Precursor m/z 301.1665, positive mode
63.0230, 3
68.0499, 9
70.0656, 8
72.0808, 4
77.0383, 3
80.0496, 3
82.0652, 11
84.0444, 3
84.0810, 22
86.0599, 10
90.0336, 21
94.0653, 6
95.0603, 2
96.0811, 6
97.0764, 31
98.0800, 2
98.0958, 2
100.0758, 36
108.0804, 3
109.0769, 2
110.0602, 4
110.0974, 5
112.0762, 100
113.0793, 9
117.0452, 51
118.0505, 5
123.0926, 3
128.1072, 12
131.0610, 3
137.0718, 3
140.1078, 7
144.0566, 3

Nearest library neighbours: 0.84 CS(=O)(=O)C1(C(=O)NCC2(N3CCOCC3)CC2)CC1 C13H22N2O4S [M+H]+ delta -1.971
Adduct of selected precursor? [M+H]+
What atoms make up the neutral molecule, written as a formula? C16H20N4O2
What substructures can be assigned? amide, tertiary amine, nitrile, pyridine, morpholine
2D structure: Cc1cc(C#N)cnc1C(=O)NCC1(N2CCOCC2)CC1
Instrument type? Bruker timsTOF Pro 2
Energy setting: 60 eV
Collision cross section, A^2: 172.8
